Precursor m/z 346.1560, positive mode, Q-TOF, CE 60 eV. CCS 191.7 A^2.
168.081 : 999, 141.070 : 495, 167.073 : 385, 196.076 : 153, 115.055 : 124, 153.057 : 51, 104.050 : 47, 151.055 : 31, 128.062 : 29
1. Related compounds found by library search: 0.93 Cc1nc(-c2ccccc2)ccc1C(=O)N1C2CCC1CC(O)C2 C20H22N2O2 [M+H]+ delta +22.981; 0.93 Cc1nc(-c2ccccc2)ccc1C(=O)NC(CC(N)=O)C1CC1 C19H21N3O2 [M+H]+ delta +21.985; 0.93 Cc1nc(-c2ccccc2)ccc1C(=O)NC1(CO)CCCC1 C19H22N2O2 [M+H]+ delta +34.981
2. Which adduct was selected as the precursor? [M+H]+
3. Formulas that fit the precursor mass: C21H19N3O2 (+2.9 ppm), C18H23N3O2S (-6.9 ppm), C10H25ClFN7OS (-7.7 ppm), C13H26ClF2N3OS (+9.9 ppm); 60 CHNOPSFCl formulas within 10 ppm
4. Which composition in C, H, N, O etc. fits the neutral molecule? C21H19N3O2
5. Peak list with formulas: 196.076 C13H10NO+, 168.081 C12H10N+, 167.073 C12H9N+, 153.057 C11H7N+, 104.050 C7H6N+
6. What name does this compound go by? 2-[(2-methyl-6-phenylpyridin-3-yl)formamido]-2-phenylacetamide
7. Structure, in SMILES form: Cc1nc(-c2ccccc2)ccc1C(=O)NC(C(N)=O)c1ccccc1
